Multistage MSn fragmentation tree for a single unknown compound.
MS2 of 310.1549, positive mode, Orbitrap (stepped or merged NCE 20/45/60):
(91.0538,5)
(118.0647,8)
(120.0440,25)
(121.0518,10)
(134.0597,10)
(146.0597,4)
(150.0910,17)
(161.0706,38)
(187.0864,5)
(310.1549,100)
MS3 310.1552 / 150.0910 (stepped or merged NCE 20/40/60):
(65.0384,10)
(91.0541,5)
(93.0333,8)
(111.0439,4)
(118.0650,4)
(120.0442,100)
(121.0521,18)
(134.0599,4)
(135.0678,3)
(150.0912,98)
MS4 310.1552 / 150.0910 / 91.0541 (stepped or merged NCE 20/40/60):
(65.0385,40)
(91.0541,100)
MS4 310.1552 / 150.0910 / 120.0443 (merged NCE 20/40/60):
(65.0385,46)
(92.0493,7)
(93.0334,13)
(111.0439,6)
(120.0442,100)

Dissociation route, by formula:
C18H20N3O2+, minus C9H8N2O gives C9H12NO+, minus C2H5NO gives C7H7+
C18H20N3O2+, minus C9H8N2O gives C9H12NO+, minus C2H6 gives C7H6NO+
Which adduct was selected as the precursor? [M+H]+. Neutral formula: C18H19N3O2. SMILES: COc1ccccc1N1CCN(c2nc3ccccc3o2)CC1.
